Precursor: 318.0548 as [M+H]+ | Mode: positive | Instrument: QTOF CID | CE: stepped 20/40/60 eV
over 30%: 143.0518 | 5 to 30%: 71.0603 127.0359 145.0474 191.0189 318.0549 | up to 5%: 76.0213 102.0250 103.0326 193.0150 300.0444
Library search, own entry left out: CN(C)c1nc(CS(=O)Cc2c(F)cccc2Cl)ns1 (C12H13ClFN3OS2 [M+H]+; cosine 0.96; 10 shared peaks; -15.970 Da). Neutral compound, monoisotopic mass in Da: 317.0468. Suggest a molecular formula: C12H13F2N3OS2. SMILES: CN(C)c1nc(CS(=O)Cc2c(F)cccc2F)ns1.
